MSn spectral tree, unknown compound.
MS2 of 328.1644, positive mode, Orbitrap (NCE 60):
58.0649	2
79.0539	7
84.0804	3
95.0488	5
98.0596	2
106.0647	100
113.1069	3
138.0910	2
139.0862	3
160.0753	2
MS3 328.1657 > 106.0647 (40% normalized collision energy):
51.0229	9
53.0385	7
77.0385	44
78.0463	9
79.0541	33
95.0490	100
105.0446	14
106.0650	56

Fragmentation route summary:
C18H22N3O3+ -(C11H14N2O3)-> C7H8N+
ADDUCT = [M+H]+
FORMULA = C18H21N3O3
SMILES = O=C(C1CC(=O)N(c2ccccc2)C1)N1CCN(C2CC2)C(=O)C1
